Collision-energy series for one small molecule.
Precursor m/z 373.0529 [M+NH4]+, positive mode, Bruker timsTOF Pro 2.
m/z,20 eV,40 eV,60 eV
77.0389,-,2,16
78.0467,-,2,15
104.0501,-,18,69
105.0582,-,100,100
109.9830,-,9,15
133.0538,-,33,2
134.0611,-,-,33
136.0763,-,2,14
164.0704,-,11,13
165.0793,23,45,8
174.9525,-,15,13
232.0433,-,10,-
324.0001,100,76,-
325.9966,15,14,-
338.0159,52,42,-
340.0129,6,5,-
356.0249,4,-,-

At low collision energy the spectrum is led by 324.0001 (C13H10NO5S2+); at high energy, 105.0582 (C7H7N+) takes over.
From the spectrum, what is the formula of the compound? C14H13NO6S2
Identify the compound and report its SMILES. COC(=O)c1ccc(C)c(NS(=O)(=O)c2cc(C(=O)O)cs2)c1
